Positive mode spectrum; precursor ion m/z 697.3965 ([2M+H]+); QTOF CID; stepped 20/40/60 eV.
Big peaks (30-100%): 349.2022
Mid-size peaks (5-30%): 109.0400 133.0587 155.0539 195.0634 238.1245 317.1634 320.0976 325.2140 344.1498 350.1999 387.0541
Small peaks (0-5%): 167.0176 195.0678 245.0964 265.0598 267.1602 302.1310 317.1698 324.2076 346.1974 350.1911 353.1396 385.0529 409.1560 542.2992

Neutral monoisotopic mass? 348.1950. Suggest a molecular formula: C21H24N4O. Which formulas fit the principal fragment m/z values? 349.2022 C21H25N4O+; 238.1245 C16H16NO+; 109.0400 C5H5N2O+. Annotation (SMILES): c1(C2CCN(C(=O)NCc3c[nH]nc3C)CC2)cccc2ccccc12. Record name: N-[(3-methyl-1H-pyrazol-4-yl)methyl]-4-(naphthalen-1-yl)piperidine-1-carboxamide.
